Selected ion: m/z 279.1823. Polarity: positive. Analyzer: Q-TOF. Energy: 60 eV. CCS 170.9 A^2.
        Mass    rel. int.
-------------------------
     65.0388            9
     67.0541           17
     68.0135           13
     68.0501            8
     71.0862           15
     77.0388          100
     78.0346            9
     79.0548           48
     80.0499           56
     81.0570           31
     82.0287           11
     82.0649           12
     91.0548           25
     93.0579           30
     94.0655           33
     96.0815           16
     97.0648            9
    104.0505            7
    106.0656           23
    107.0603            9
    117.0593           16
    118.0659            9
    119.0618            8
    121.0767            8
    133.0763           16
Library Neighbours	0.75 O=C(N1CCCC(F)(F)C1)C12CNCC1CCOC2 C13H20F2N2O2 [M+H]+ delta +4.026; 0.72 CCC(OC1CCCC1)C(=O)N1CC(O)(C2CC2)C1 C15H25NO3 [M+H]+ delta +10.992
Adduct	[M+H]+
Candidate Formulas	C11H23FN4O3 (-1.4 ppm), C14H22N4O2 (+2.7 ppm), C14H30OS2 (+4.4 ppm), C9H23ClN8 (+5.8 ppm), C13H26O6 (+7.5 ppm); 8 CHNOPSFCl formulas within 10 ppm
Formula	C14H22N4O2
Smiles	C=CC1OCCC1NC(=O)c1cn(CCC(C)C)nn1
